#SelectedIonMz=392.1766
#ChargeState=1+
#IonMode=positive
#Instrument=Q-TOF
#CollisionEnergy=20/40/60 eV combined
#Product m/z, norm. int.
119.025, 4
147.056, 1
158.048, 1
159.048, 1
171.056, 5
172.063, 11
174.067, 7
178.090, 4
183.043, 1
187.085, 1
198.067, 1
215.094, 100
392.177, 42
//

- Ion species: [M+H]+
- Suggest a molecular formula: C18H25N5O3S
- Functional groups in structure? urea; pyridine; piperidine; pyrazole
- Candidate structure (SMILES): Cc1cc(C)n(-c2ccc(NC(=O)N3CCCCC3CS(C)(=O)=O)cn2)n1
